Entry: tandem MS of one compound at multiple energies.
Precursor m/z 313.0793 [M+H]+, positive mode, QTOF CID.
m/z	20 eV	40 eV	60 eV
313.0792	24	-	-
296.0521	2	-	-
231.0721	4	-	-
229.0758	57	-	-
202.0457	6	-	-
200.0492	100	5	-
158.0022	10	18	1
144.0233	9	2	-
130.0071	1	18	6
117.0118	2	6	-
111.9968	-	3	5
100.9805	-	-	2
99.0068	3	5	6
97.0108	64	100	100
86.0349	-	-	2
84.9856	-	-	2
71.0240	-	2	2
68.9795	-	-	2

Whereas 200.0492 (C7H10N3O2S+) is the most intense fragment under gentle conditions, 97.0108 (C5H5S+) prevails under harsh ones.
Assign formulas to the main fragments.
229.0758 C8H13N4O2S+; 200.0492 C7H10N3O2S+; 158.0022 C4H4N3O2S+; 130.0071 C3H4N3OS+; 97.0108 C5H5S+
Molecular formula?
C12H16N4O2S2
Name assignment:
2-[(5-hydroxy-4-propyl-4H-1,2,4-triazol-3-yl)sulfanyl]-N-[(thiophen-2-yl)methyl]acetamide
Top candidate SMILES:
C(C)Cn1c(O)nnc1SCC(=O)NCc1cccs1
